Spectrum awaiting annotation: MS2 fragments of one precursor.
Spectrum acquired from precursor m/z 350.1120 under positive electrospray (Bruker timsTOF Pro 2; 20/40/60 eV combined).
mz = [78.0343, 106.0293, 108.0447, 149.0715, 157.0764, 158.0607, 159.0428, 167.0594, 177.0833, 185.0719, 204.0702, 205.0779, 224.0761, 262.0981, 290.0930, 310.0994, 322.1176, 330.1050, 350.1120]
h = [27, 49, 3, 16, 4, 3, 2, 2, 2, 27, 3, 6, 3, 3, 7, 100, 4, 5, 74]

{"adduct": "[M+H]+", "formula": "C17H14F3N3O2", "groups": "amide; lactam; benzene ring; pyridine; piperazine; trifluoromethyl", "smiles": "O=C1NCCN(C(=O)c2cccnc2)C1c1ccccc1C(F)(F)F"}
